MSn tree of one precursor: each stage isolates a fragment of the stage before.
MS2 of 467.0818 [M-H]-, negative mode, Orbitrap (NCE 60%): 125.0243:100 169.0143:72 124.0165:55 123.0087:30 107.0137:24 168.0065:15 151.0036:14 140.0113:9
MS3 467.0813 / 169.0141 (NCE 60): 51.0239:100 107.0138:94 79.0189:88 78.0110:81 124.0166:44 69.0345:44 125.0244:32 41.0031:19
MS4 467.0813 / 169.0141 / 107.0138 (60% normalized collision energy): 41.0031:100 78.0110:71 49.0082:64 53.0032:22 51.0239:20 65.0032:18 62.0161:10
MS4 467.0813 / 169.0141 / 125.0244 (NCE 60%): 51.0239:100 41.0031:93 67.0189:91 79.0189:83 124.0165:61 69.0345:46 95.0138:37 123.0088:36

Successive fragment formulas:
C20H19O13-, minus C13H14O8 gives C7H5O5-, minus CH2O3 gives C6H3O2-
C20H19O13-, minus C13H14O8 gives C7H5O5-, minus CO2 gives C6H5O3-
Neutral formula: C20H20O13
What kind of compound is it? Benzene and substituted derivatives / Benzoic acids and derivatives
Any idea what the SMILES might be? O=C(OC1COC(COC(=O)c2cc(O)c(O)c(O)c2)C(O)C1O)c1cc(O)c(O)c(O)c1
Putative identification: Ginnalin a
What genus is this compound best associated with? Acer
